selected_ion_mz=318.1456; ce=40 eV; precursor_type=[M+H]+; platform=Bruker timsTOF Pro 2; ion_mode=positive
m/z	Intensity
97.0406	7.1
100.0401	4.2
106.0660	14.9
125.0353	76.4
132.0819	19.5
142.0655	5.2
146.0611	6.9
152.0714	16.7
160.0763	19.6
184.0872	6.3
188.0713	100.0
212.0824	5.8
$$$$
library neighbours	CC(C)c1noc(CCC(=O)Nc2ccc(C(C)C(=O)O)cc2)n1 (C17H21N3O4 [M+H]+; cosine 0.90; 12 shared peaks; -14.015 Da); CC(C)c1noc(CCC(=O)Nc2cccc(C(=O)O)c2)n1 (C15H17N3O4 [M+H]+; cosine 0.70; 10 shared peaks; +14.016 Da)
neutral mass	317.1376
candidate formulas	C16H19N3O4 (+2.4 ppm), C12H25ClFNO5 (-7.0 ppm), C15H22F2NO2P (+8.5 ppm), C10H24ClN3O6 (+9.3 ppm); 41 CHNOPSFCl formulas within 10 ppm
formula	C16H19N3O4
precursor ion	C16H20N3O4+
fragments	188.0713 C11H10NO2+, 160.0763 C10H10NO+, 152.0714 C8H10NO2+, 132.0819 C9H10N+, 125.0353 C5H5N2O2+
rdbe	9
name	2-(3-{3-[3-(propan-2-yl)-1,2,4-oxadiazol-5-yl]propanamido}phenyl)acetic acid
smiles	CC(C)c1noc(CCC(=O)Nc2cccc(CC(=O)O)c2)n1
